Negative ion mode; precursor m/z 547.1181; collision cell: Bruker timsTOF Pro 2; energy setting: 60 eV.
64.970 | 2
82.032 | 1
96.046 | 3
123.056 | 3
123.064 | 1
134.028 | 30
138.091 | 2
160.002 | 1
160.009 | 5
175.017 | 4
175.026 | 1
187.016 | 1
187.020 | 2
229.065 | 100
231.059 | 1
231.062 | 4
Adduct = [2M-H]-
Neutral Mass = 274.0623
Formula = C10H14N2O5S
Smiles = Cc1noc(C)c1S(=O)(=O)N1CCC(C(=O)O)C1
